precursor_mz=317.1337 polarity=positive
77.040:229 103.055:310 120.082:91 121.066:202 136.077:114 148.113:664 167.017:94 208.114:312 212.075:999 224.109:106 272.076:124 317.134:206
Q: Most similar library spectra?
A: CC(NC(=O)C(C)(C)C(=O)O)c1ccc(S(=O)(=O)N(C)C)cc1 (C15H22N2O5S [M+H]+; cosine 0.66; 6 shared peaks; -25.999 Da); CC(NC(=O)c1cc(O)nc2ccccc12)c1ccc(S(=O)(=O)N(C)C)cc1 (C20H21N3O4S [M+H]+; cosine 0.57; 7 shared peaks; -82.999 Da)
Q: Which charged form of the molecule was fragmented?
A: [M+H]+
Q: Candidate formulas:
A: C14H21FN2O3S (+2.3 ppm), C12H25ClO7 (-7.8 ppm), C11H23Cl2FN4O (+9.9 ppm); 51 CHNOPSFCl formulas within 10 ppm
Q: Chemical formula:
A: C14H21FN2O3S
Q: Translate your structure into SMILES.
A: CC(NC(=O)C(C)(C)F)c1ccc(S(=O)(=O)N(C)C)cc1
Q: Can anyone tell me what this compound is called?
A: N-{1-[4-(dimethylsulfamoyl)phenyl]ethyl}-2-fluoro-2-methylpropanamide
Q: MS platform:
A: Bruker timsTOF Pro 2
Q: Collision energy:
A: 20/40/60 eV combined
Q: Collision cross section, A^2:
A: 175.1
